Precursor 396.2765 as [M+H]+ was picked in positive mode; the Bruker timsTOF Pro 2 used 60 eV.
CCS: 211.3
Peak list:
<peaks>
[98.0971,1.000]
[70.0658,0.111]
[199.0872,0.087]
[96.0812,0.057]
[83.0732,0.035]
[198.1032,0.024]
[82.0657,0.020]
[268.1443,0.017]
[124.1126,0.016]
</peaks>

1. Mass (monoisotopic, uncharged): 395.2685
2. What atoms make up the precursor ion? C23H34N5O+
3. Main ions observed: 199.0872 C12H11N2O+, 98.0971 C6H12N+, 70.0658 C4H8N+
4. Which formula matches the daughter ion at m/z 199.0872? C12H11N2O+
5. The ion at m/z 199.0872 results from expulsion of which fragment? C11H23N3
6. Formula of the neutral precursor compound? C23H33N5O
7. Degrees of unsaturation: 10
8. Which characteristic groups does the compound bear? amide; tertiary amine; benzene ring; piperidine; pyrazole
9. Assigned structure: Cc1ccc(-c2cc(C(=O)NC3CCN(C4CCN(C)CC4)CC3)[nH]n2)cc1C
